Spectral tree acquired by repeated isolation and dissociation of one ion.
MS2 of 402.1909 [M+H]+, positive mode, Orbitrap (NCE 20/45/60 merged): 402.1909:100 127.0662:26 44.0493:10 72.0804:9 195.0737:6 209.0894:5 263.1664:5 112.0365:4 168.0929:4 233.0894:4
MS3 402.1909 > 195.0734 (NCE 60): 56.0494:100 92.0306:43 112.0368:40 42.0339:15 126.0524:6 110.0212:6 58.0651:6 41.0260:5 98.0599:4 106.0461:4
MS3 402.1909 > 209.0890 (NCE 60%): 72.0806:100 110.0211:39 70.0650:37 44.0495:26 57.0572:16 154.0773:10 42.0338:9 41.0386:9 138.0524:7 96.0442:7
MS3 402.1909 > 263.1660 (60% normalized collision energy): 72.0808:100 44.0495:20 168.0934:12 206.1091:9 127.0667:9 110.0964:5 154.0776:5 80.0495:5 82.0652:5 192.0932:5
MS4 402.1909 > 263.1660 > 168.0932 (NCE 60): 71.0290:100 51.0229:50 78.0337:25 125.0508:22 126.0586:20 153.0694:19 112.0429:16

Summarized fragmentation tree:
C18H24F4N5O+ -(C8H15F2N3O)-> C10H9F2N2+
C18H24F4N5O+ -(C7H13F2N3O)-> C11H11F2N2+
C18H24F4N5O+ -(C4H4F3NO)-> C14H20FN4+ -(C6H9N)-> C8H11FN3+
Determine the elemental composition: C18H23F4N5O. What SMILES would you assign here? CCc1ncnc(N2CC3CN(C4CCN(CC(F)(F)F)C4=O)CC3C2)c1F.
